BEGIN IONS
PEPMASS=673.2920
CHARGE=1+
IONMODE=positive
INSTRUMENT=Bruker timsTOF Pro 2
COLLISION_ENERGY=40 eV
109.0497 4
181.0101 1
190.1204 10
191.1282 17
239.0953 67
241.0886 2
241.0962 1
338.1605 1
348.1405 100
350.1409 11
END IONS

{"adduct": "[2M+Na]+", "neutral_mass": "325.1512", "formula": "C17H24FNO2S", "precursor_ion": "C34H48F2N2NaO4S2+", "fragments": "348.1405 C17H24FNNaO2S+; 190.1204 C10H17NNaO+", "smiles": "CC(C(=O)NCC1CCCCC1)S(=O)Cc1ccc(F)cc1"}
